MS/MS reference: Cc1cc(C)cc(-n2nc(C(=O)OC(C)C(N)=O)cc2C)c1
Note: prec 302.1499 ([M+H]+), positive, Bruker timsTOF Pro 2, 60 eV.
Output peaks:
over 30%: 155.061; 169.077
5 to 30%: 77.039; 91.055; 115.055; 143.074; 144.081; 213.103
CCS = 174.6
